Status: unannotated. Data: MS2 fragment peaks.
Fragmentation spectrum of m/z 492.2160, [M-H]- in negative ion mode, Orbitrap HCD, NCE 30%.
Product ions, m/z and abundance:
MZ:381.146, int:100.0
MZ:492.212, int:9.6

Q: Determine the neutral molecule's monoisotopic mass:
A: 493.2226
Q: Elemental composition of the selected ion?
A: C28H26N7O2-
Q: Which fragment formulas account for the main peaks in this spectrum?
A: 381.146 C22H17N6O-
Q: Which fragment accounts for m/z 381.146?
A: C22H17N6O-
Q: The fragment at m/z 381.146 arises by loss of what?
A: C6H9NO
Q: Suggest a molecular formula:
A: C28H27N7O2
Q: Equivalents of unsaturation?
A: 19
Q: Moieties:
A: amide, tertiary amine, aniline nitrogen, benzene ring, pyridine, pyrimidine
Q: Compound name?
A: JNK-IN-7
Q: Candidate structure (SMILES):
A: C(=O)(Nc1ccc(Nc2nccc(-c3cccnc3)n2)cc1)c1cccc(NC(=O)C=CCN(C)C)c1
